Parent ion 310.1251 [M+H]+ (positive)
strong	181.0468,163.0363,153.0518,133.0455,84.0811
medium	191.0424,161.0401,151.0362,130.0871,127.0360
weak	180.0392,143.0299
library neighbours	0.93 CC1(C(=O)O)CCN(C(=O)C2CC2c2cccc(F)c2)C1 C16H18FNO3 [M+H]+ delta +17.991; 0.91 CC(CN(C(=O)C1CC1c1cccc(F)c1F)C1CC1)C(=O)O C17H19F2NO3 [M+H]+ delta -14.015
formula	C16H17F2NO3
precursor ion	C16H18F2NO3+
fragments	181.0468 C10H7F2O+, 163.0363 C10H5F2+, 153.0518 C9H7F2+, 127.0360 C7H5F2+, 84.0811 C5H10N+
rdbe	8
smiles	O=C(O)C1CCCCN1C(=O)C1CC1c1ccc(F)cc1F
instrument	Bruker timsTOF Pro 2
collision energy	40 eV
ccs	167.9
